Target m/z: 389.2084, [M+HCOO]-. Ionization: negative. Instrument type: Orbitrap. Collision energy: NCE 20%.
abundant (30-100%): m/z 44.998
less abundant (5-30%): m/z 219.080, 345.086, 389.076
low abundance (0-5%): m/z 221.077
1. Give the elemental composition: C20H28N2O3
2. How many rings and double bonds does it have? 8
